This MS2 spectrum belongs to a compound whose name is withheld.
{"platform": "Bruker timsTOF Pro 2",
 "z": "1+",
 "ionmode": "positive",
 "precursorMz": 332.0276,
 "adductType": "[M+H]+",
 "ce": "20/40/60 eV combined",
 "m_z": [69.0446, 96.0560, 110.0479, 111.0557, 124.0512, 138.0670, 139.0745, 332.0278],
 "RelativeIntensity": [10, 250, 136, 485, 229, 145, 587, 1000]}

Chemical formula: C12H11ClFN3O3S. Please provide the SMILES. COc1cnc(N(C)S(=O)(=O)c2cccc(Cl)c2F)nc1.
